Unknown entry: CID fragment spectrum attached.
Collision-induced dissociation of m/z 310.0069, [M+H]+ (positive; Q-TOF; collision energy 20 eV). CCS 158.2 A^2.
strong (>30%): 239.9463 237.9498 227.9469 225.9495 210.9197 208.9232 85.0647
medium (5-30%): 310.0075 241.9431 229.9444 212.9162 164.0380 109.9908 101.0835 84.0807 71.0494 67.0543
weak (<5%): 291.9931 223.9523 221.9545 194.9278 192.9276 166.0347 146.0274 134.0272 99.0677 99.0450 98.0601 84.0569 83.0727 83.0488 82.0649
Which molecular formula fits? C11H13Cl2NO3S
Which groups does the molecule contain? sulfonamide; benzene ring; aryl chloride
What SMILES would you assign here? O=S(=O)(NCC1CCCO1)c1c(Cl)cccc1Cl
